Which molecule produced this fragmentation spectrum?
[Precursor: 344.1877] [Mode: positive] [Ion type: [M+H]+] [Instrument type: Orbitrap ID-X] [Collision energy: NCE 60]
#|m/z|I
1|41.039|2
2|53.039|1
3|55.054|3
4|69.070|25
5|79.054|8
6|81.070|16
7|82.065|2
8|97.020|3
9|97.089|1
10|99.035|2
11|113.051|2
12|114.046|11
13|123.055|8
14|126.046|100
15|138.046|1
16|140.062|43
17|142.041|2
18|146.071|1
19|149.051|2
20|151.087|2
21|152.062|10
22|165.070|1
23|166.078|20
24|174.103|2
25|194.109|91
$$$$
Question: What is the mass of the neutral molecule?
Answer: 343.1808
Question: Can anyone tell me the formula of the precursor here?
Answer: C18H23FN5O+
Question: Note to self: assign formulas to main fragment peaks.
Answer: 194.109 C10H13FN3+, 140.062 C6H7FN3+, 126.046 C5H5FN3+
Question: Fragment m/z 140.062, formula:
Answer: C6H7FN3+
Question: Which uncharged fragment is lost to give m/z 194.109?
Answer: C8H10N2O
Question: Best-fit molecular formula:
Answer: C18H22FN5O
Question: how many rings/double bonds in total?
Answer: 10
Question: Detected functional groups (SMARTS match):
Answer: aniline nitrogen, piperidine, pyrimidine, aryl fluoride
Question: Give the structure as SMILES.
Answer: C1CCC1c1cc(OCC2CCN(c3ncncc3F)CC2)ncn1
